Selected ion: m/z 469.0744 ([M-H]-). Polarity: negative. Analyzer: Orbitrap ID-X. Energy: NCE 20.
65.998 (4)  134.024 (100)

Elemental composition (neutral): C20H12F6N4O3
Structure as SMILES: O=C(Nc1cnn(Cc2ccc(C(F)(F)F)cc2C(F)(F)F)c1)c1cc(-c2ccco2)on1
Annotated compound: Ceapin-A7
